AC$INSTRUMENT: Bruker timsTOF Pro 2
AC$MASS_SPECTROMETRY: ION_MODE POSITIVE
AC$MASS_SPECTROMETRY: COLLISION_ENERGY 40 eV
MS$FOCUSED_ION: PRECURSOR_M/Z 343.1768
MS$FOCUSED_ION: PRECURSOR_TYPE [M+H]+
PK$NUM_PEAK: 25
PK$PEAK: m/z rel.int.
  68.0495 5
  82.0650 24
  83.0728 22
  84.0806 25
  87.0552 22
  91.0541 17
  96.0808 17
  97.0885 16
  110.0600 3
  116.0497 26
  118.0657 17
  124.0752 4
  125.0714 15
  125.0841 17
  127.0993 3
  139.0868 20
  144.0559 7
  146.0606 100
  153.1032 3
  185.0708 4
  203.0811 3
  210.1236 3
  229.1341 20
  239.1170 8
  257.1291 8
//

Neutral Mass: 342.1692
Precursor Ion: C18H23N4O3+
Fragments: 146.0606 C9H8NO+, 116.0497 C8H6N+, 84.0806 C5H10N+
Diagnostic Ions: 91.0541 = benzyl/tropylium, 84.0806 = tetrahydropyridinium (piperidine type)
Formula: C18H22N4O3
Rdbe: 10
Groups: amide, nitrile, urea, benzene ring, piperidine
Name: 2-(4-{2-oxo-2-[4-(2-oxoimidazolidin-1-yl)piperidin-1-yl]ethoxy}phenyl)acetonitrile
Smiles: O=C(COc1ccc(CC#N)cc1)N1CCC(N2CCNC2=O)CC1
